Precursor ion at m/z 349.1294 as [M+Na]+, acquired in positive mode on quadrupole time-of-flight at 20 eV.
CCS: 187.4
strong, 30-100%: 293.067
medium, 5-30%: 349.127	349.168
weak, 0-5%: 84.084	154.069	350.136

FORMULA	C16H23ClN2O3
FRAGMENTS	293.067 C12H15ClN2NaO3+
SMILES	Cn1cc(Cl)cc1C(=O)N1CCC(C)(C(=O)OC(C)(C)C)C1
